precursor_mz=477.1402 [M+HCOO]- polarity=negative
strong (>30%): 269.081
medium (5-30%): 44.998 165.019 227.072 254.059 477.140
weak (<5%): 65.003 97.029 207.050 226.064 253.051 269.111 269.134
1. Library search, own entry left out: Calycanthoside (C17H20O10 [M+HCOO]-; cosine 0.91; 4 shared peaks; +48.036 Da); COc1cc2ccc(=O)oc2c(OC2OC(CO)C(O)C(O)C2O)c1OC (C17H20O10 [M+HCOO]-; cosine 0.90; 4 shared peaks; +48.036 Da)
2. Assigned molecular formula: C22H24O9
3. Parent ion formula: C23H25O11-
4. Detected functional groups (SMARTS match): ketone; alcohol; methoxy; glycoside; benzene ring
5. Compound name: 5-MethoxyPinocembroside
6. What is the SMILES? COc1cc(OC2OC(CO)C(O)C(O)C2O)cc2c1C(=O)CC(c1ccccc1)O2
7. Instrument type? Orbitrap ID-X
8. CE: stepped or merged NCE 15/20/60
